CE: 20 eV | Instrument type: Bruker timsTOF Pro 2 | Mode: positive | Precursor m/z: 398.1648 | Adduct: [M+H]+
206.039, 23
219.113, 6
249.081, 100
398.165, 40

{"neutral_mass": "397.1572", "formula": "C20H23N5O2S", "fragments": "249.081 C11H13N4OS+; 219.113 C12H15N2O2+; 206.039 C9H8N3OS+", "smiles": "COc1ccccc1C1CNCCN1C(=O)c1sc(-c2cnn(C)c2)nc1C", "name": "2-(2-methoxyphenyl)-1-[4-methyl-2-(1-methyl-1H-pyrazol-4-yl)-1,3-thiazole-5-carbonyl]piperazine"}
